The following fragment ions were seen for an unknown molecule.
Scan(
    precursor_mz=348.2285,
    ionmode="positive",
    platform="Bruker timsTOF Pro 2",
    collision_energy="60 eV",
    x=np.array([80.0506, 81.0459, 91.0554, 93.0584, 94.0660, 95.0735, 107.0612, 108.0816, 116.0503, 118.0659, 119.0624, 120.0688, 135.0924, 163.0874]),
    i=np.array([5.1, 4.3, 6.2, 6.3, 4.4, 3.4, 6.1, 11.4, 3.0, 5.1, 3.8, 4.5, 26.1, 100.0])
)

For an [M+H]+ ion, the uncharged species has mass 348.2285 - 1.0073 = 347.2212 Da.
Of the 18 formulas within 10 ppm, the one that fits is C19H29N3O3 (+1.0 ppm, RDBE 7).
Breaking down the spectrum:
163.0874 C9H11N2O+, loss of C10H19NO2
135.0924 C8H11N2+, loss of C11H19NO3
108.0816 C7H10N+, loss of C12H20N2O3
107.0612 C6H7N2+, loss of C13H23NO3
93.0584 C6H7N+, loss of C13H23N2O3
91.0554 C7H7+, loss of C12H23N3O3
80.0506 C5H6N+, loss of C14H24N2O3
Correct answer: O=C(c1n[nH]c2c1CCCCC2)N1CCC(OCC2CCOC2)CC1 with formula C19H29N3O3
Some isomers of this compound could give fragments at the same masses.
